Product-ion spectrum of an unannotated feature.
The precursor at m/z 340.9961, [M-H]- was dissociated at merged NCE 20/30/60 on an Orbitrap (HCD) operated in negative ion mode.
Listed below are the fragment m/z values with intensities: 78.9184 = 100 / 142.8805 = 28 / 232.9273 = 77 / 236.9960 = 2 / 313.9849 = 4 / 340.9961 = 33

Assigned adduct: [M-H]-. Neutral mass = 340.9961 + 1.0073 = 342.0034 Da.
Elemental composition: C13H15BrN2O2S, -1.1 ppm, RDBE 7.
The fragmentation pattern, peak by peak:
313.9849 C12H13BrNO2S-, loss of hydrogen cyanide (CHN)
232.9273 C7H6BrO2S-, loss of C6H8N2
78.9184 Br-, loss of C13H14N2O2S; bromide
Putative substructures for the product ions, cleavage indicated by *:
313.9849 *C1(NS(=O)(=O)c2cccc(C)c2Br)CC1(C)C
232.9273 *S(=O)(=O)c1cccc(C)c1Br
Result: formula C13H15BrN2O2S, SMILES Cc1cccc(S(=O)(=O)NC2(C#N)CC2(C)C)c1Br
